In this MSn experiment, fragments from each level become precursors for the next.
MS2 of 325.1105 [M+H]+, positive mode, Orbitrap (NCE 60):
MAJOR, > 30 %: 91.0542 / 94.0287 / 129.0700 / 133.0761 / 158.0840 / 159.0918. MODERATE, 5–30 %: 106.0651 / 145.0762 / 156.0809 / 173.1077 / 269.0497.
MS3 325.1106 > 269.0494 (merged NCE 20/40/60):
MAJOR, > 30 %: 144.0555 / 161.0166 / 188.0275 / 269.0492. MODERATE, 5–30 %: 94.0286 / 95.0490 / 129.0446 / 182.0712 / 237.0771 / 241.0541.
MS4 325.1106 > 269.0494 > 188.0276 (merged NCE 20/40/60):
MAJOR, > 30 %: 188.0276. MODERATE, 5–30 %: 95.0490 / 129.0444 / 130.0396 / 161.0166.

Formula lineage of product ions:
C17H17N4OS+ -(C4H8)-> C13H9N4OS+
What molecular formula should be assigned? C17H16N4OS. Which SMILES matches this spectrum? CC(C)(C)c1ccc(-c2nn3c(-c4ccco4)nnc3s2)cc1.
